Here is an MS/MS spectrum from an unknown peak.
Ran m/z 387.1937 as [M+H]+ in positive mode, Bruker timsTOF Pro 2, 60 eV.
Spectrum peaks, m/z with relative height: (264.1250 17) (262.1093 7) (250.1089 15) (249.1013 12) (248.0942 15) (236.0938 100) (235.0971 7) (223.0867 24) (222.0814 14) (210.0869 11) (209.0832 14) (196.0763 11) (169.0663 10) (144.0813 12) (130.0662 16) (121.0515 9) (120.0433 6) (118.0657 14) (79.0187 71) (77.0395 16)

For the [M+H]+ case the neutral comes to 387.1937 - 1.0073 = 386.1864 Da.
Candidates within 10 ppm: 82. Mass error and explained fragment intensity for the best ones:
C19H23FN6O2 -0.6 ppm, 95%
C20H27N4O2P -1.9 ppm, 97%
C22H22N6O +2.4 ppm, 97%
Coverage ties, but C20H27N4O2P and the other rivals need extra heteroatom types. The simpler C22H22N6O is right (+2.4 ppm; RDBE 15).
Can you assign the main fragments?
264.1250 C15H14N5+, loss of C7H9NO
236.0938 C13H10N5+, loss of C9H13NO
223.0867 C14H11N2O+, loss of C8H12N4
130.0662 C9H8N+, loss of C13H15N5O
79.0187 C5H3O+, loss of C17H20N6
Substructures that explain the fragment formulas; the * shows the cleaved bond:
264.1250 *CCC1CN(c2ncnc3[nH]ncc23)c2ccccc21
236.0938 *C1CN(c2ncnc3[nH]ncc23)c2ccccc21
130.0662 *CC1CN(*)c2ccccc21
It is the C22H22N6O compound drawn as O=C(C#CC1CCC1)NCCC1CN(c2ncnc3[nH]ncc23)c2ccccc21.
